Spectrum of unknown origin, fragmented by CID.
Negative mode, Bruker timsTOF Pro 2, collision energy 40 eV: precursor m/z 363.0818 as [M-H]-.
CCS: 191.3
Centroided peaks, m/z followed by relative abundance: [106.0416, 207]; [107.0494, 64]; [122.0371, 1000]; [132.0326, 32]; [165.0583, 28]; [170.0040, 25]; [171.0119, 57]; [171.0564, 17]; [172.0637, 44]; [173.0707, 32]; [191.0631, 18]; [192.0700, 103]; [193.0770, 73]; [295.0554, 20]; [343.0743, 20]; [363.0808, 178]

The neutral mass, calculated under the [M-H]- assumption, is 363.0818 + 1.0073 = 364.0891 Da.
How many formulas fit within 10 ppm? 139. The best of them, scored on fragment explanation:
C20H14ClFN4 -0.1 ppm, 99%
C17H17FN2O4S -0.6 ppm, 100%
C18H10F2N6O +1.8 ppm, 100%
C11H18FN6O3PS +2.2 ppm, 100%
C16H15F2N4O2P -2.7 ppm, 100%
Tied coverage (C17H17FN2O4S / C18H10F2N6O). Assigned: C17H17FN2O4S | -0.6 ppm | RDBE 10
Product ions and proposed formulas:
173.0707 C10H9N2O-, loss of C7H7FO3S
171.0119 C7H7O3S-, loss of C10H9FN2O
132.0326 C7H4N2O-, loss of C10H12FO3S
107.0494 C7H7O-, loss of C10H9FN2O3S
106.0416 C7H6O-, loss of C10H10FN2O3S
Q: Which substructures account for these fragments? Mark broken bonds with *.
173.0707 *Nc1ccc(*)c(NC(=O)C2CC2)c1
171.0119 *S(=O)(=O)c1cc(C)ccc1O
107.0494 *c1cc(C)ccc1O
106.0416 *c1cc(C)ccc1O
This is N-[2-fluoro-5-(2-hydroxy-5-methylbenzenesulfonamido)phenyl]cyclopropanecarboxamide (C17H17FN2O4S): Cc1ccc(O)c(S(=O)(=O)Nc2ccc(F)c(NC(=O)C3CC3)c2)c1
